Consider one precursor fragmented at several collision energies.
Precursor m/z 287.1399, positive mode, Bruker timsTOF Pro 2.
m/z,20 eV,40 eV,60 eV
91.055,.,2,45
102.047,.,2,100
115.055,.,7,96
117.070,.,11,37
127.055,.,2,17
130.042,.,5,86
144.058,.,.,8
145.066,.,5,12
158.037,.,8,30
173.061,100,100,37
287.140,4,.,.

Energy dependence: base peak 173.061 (C11H9O2+) at low CE -> 102.047 (C8H6+) at high CE.
Adduct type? [M+H]+. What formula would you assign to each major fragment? 173.061 C11H9O2+; 158.037 C10H6O2+; 145.066 C10H9O+; 130.042 C9H6O+; 127.055 C10H7+; 117.070 C9H9+; 115.055 C9H7+; 102.047 C8H6+. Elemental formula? C16H18N2O3. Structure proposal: CCc1oc2ccccc2c1C(=O)N1CC(C)(C(N)=O)C1.
